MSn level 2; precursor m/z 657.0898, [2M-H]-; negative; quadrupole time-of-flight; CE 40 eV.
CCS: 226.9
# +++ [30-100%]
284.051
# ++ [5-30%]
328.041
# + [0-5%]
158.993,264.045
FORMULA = C12H12FN3O5S
SMILES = O=C(O)c1ccc(S(=O)(=O)Nc2cnn(CCO)c2)cc1F
